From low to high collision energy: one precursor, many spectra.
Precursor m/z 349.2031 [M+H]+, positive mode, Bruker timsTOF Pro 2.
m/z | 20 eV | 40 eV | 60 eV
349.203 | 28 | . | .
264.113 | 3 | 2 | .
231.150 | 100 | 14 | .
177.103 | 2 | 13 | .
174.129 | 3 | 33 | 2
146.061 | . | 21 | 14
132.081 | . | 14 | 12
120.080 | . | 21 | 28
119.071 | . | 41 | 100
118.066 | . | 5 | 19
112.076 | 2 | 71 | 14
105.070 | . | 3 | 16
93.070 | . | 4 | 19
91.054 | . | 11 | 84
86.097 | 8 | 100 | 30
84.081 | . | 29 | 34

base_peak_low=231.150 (C14H19N2O+); base_peak_high=119.071 (C8H9N+)
Which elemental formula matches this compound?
C21H24N4O
Structure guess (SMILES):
CN(C(=O)NCc1ccc(Cn2cnc3ccccc32)cc1)C1CCC1
